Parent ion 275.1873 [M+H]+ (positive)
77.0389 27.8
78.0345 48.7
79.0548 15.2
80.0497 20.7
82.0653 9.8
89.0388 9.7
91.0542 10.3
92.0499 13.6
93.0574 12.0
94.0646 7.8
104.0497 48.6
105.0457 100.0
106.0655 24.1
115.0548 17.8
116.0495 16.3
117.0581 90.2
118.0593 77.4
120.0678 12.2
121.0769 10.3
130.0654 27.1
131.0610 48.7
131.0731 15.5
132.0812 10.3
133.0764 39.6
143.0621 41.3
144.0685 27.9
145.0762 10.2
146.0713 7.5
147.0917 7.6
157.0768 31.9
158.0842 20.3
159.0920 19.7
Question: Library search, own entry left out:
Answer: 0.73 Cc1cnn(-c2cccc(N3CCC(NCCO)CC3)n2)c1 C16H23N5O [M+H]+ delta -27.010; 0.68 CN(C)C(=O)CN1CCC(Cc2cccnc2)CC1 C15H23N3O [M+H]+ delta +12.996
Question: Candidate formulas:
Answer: C15H22N4O (+2.4 ppm), C14H27ClN2O (-4.3 ppm), C14H26O5 (+7.3 ppm), C8H19FN10 (+8.0 ppm); 9 CHNOPSFCl formulas within 10 ppm
Question: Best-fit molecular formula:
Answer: C15H22N4O
Question: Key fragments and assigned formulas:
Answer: 117.0581 C8H7N+, 105.0457 C6H5N2+, 78.0345 C5H4N+
Question: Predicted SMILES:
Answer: NC(=O)c1cc(N2CCC(NCC3CC3)CC2)ccn1
Question: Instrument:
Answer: Bruker timsTOF Pro 2
Question: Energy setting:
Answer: 60 eV
Question: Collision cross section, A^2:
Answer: 173.0
